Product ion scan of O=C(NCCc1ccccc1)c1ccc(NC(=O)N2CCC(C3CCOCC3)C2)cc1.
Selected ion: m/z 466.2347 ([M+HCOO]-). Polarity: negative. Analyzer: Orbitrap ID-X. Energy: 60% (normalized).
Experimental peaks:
# s [> 30 %]
41.998 [CNO-], 44.998, 92.050 [C6H6N-], 118.029 [C7H4NO-], 161.035 [C8H5N2O2-], 265.098 [C16H13N2O2-]
# m [5–30 %]
91.055 [C7H7-], 149.011, 173.035 [C9H5N2O2-], 222.092 [C15H12NO-], 239.119 [C15H15N2O-], 272.153 [C16H20N2O2-], 273.161 [C16H21N2O2-], 316.167 [C17H22N3O3-], 328.167 [C18H22N3O3-], 420.230 [C25H30N3O3-]
